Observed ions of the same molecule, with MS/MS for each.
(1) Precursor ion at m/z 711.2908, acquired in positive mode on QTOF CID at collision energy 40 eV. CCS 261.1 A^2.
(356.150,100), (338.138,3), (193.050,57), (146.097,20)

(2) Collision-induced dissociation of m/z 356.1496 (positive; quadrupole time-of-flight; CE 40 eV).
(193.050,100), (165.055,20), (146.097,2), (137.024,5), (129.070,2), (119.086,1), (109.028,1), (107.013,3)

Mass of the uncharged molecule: 355.1418 from 711.2908 as [2M+H]+, 355.1423 from 356.1496 as [M+H]+.
{"formula": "C20H21NO5", "fragments": "from the [M+H]+ precursor, 193.050 C10H9O4+; 165.055 C9H9O3+; 137.024 C7H5O3+", "name": "[2-(8-methoxy-2,3-dihydro-1,4-benzodioxine-6-carbonyl)-1,2,3,4-tetrahydroisoquinolin-1-yl]methanol", "smiles": "c1(OC)cc(C(=O)N2CCc3ccccc3C2CO)cc2c1OCCO2"}
